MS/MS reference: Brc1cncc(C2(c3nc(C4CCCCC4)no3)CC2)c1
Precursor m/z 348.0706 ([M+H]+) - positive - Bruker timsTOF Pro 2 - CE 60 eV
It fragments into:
big peaks (over 30%): 117.058 [C8H7N+] | mid-size peaks (5 to 30%): 195.976 [C8H7BrN+] / 116.050 [C8H6N+] / 90.047 / 89.039 | small peaks (up to 5%): 196.973 / 181.961 [C7H5BrN+] / 142.053 [C9H6N2+] / 131.060 [C8H7N2+]
